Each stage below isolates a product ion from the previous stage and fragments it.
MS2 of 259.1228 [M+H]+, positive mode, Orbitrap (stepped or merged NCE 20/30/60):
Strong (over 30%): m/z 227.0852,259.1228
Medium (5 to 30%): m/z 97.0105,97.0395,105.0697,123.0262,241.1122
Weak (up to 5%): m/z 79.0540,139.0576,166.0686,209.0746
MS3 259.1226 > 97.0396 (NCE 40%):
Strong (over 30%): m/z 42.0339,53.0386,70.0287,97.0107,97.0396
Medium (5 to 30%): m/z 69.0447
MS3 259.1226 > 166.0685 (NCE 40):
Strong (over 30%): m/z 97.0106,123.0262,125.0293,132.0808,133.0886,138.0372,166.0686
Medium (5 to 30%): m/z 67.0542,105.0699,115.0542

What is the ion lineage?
C10H19N4O2S+ -(C6H14N2OS)-> C4H5N2O+
C10H19N4O2S+ -(CH7N3O2)-> C9H12NS+
1. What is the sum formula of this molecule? C10H18N4O2S
2. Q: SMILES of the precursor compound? C1SC(CCCCC(=O)NN)C2NC(=O)NC12
